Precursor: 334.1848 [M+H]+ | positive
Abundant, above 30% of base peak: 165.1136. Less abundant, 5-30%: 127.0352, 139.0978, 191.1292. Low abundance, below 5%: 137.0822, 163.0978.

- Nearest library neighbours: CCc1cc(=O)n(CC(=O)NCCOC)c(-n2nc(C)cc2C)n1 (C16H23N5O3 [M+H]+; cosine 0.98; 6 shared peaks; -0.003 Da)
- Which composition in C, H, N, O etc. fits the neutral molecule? C17H21F2N5
- Note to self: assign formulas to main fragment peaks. 191.1292 C10H15N4+, 165.1136 C8H13N4+, 139.0978 C6H11N4+, 137.0822 C6H9N4+, 127.0352 C7H5F2+
- Functional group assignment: tertiary amine, benzene ring, piperazine, pyrimidine, aryl fluoride
- Give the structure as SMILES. CCNc1ccnc(N2CCN(Cc3ccc(F)c(F)c3)CC2)n1
- Instrument: Orbitrap ID-X
- Collision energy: NCE 45%
